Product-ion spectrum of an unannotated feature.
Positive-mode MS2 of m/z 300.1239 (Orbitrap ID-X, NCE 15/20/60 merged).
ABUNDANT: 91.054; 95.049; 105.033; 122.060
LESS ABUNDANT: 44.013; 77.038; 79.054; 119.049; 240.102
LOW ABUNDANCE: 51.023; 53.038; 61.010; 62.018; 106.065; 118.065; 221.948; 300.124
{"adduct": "[M+H]+", "neutral_mass": "299.1158", "precursor_ion": "C17H18NO4+", "fragments": "240.102 C15H14NO2+; 122.060 C7H8NO+; 119.049 C8H7O+; 105.033 C7H5O+; 91.054 C7H7+; 79.054 C6H7+; 77.038 C6H5+; 44.013 CH2NO+", "diagnostic_ions": "105.033 = benzoyl; 91.054 = benzyl/tropylium; 77.038 = phenyl", "formula": "C17H17NO4", "rdbe": "10", "class": "Benzene and substituted derivatives / Benzoic acids and derivatives", "groups": "ester, amide, alcohol, methoxy, benzene ring", "smiles": "COC(=O)C(O)C(NC(=O)c1ccccc1)c1ccccc1"}
